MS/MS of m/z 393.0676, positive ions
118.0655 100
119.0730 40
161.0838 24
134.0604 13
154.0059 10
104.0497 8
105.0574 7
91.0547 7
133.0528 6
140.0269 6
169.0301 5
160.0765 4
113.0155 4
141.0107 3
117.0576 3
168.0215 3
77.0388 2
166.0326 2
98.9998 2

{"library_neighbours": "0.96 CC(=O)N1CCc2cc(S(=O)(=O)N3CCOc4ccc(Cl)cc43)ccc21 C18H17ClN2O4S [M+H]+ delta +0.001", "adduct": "[M+H]+", "formula": "C18H17ClN2O4S", "fragments": "154.0059 C7H5ClNO+, 140.0269 C7H7ClN+, 134.0604 C8H8NO+, 119.0730 C8H9N+, 118.0655 C8H8N+, 105.0574 C7H7N+, 104.0497 C7H6N+, 91.0547 C7H7+", "groups": "amide, aniline nitrogen, sulfonamide, benzene ring, aryl chloride", "smiles": "CC(=O)N1CCc2cc(S(=O)(=O)N3CCOc4c(Cl)cccc43)ccc21", "instrument": "Bruker timsTOF Pro 2", "collision_energy": "60 eV", "ccs": "188.6"}
